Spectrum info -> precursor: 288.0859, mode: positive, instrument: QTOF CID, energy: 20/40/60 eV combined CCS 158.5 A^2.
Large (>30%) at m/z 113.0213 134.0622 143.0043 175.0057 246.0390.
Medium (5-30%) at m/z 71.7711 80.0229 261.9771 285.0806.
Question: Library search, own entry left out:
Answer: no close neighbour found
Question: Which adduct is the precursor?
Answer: [M+H-NH3]+
Question: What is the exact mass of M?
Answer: 304.1057
Question: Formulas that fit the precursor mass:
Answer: C13H18F2N2O2S (-1.8 ppm), C15H16N2O5 (-2.5 ppm), C13H15F3N2O3 (+5.6 ppm), C17H18FO2P (+7.7 ppm); 50 CHNOPSFCl formulas within 10 ppm
Question: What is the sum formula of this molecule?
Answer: C13H18F2N2O2S
Question: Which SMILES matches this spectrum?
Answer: O=S(=O)(c1ccc(F)c(F)c1)N1CCCCC1C(C)N
Question: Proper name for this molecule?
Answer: 1-[1-(3,4-difluorobenzenesulfonyl)piperidin-2-yl]ethan-1-amine
